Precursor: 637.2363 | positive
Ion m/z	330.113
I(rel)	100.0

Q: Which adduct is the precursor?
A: [2M+Na]+
Q: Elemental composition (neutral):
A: C16H21NO3S
Q: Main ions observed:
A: 330.113 C16H21NNaO3S+
Q: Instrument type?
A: Bruker timsTOF Pro 2
Q: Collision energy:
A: 20 eV
Q: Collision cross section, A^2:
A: 260.4
